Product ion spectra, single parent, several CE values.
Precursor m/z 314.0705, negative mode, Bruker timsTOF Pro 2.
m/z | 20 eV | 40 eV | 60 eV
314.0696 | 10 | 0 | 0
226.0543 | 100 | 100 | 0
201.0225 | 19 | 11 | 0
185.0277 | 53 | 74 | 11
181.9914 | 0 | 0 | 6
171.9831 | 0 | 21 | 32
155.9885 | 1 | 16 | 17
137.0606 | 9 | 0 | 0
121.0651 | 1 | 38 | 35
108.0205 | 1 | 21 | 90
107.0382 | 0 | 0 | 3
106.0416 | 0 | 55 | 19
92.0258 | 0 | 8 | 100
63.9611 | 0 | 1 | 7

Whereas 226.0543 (C10H12NO3S-) is the most intense fragment under gentle conditions, 92.0258 (C6H4O-) prevails under harsh ones.
ADDUCT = [M-H]-
FORMULA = C13H17NO6S
SMILES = CCOc1ccc(S(=O)(=O)N2CCOCC2C(=O)O)cc1
